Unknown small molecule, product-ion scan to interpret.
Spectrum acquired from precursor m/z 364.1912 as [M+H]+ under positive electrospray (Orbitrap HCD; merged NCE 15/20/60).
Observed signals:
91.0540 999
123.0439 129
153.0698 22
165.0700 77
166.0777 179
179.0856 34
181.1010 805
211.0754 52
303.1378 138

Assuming [M+H]+, what neutral mass results? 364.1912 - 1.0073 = 363.1839 Da.
There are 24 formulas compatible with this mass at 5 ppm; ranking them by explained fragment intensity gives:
C23H25NO3 +1.3 ppm, 100%
C17H26N5O2P +4.2 ppm, 100%
C13H23F2N7O3 +2.4 ppm, 96%
C16H25N7OS -0.6 ppm, 93%
C18H26ClN5O +3.7 ppm, 90%
Equal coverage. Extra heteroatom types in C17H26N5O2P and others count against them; C23H25NO3 stands (+1.3 ppm, RDBE 12).
Proposed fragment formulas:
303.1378 C21H19O2+, loss of C2H7NO
211.0754 C14H11O2+, loss of C9H15NO
181.1010 C14H13+, loss of C9H13NO3
179.0856 C14H11+, loss of C9H15NO3
166.0777 C13H10+, loss of C10H16NO3
165.0700 C13H9+, loss of C10H17NO3
91.0540 C7H7+, loss of C16H19NO3; benzyl/tropylium
Suggested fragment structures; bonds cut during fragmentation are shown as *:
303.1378 *Cc1ccc(OCc2ccccc2)c(OCc2ccccc2)c1
Identification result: 2-((3,4-Bis(benzyloxy)benzyl)amino)ethan-1-ol (C23H25NO3) with SMILES OCCNCc1ccc(OCc2ccccc2)c(OCc2ccccc2)c1.
